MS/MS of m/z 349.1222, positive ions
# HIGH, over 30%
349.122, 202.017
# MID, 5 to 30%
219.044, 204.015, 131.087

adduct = [M+H]+
candidate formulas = C17H20N2O4S (+1.6 ppm), C13H19F2N4O3P (-3.9 ppm), C12H18F2N6O2S (-8.8 ppm); 93 CHNOPSFCl formulas within 10 ppm
formula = C17H20N2O4S
smiles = CNS(=O)(=O)c1cc(C(=O)NCC2(c3ccccc3)CC2)c(C)o1
instrument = Bruker timsTOF Pro 2
collision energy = 20 eV
ccs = 186.5
